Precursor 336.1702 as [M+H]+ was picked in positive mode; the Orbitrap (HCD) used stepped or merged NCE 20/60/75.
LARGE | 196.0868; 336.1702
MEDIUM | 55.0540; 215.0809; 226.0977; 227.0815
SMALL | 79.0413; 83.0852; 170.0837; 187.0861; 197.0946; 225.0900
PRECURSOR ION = C20H22N3O2+
FORMULA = C20H21N3O2
GROUPS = amide, benzene ring, pyridine
SMILES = Cc1c(NC(=O)C2CCCCC2)cccc1-c1nc2ncccc2o1
